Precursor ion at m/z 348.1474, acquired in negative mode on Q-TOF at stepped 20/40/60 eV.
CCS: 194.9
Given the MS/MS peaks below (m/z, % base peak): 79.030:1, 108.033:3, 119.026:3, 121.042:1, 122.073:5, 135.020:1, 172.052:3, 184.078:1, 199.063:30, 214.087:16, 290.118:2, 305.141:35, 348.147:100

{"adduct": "[M-H]-", "formula": "C19H19N5O2", "smiles": "CN(Cc1cnccn1)C(=O)Nc1ccnc(OCc2ccccc2)c1"}
